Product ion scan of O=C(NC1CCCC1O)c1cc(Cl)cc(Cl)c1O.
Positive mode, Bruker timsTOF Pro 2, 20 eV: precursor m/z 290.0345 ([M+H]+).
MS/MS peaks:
+++ (30-100%): 84.081 [C5H10N+],188.951 [C7H3Cl2O2+],205.978 [C7H6Cl2NO2+],272.024 [C12H12Cl2NO2+] | ++ (5-30%): 290.035 [C12H14Cl2NO3+]
Collision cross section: 159.8
